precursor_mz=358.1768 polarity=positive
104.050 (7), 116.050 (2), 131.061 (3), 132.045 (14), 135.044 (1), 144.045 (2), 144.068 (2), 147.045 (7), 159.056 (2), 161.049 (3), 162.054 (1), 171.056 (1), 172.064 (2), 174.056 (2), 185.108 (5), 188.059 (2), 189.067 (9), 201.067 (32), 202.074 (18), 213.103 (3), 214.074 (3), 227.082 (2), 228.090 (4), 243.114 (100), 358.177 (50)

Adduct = [M+H]+
Formula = C19H23N3O4
Smiles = CCCC(NC(=O)C1CCOC1)c1nc(-c2ccc3c(c2)OCO3)c[nH]1
Instrument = Bruker timsTOF Pro 2
Collision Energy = 20/40/60 eV combined
Ccs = 191.2
